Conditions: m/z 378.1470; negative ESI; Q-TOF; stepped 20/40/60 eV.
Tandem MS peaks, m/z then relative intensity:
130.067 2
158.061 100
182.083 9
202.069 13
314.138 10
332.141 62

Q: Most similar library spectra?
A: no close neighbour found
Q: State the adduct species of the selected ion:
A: [M+HCOO]-
Q: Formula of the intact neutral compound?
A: C20H19N3O2
Q: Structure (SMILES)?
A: c1cccc2c(C(=O)N3CCc4c(cccc4C(N)=O)C3)cn(C)c12
